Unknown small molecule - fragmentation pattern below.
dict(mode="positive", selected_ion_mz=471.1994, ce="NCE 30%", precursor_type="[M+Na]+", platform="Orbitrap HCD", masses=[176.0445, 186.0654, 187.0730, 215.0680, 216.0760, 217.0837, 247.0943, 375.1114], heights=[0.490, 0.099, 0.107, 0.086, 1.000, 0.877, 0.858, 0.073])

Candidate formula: C24H32O8. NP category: Shikimates and Phenylpropanoids > Lignans > Neolignans. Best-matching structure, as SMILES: C=CCC12C=C(OC)C(=O)C(OC)(OC)C1C1C(C=CC)=CC2(OC)C(=O)C1(OC)OC. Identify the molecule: Isoasatone A.
